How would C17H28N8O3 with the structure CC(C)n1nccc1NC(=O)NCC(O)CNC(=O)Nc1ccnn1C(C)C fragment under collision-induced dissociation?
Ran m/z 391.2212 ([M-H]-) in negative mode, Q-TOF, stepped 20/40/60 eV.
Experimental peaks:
peak_mz|INTENSITY|annotation
82.0417|44|C3H4N3-
115.0517|89|C4H7N2O2-
124.0879|18|C6H10N3-
141.0301|4|C5H5N2O3-
222.1359|10|C10H16N5O-
240.1468|100|C10H18N5O2-
266.1246|3|C11H16N5O3-
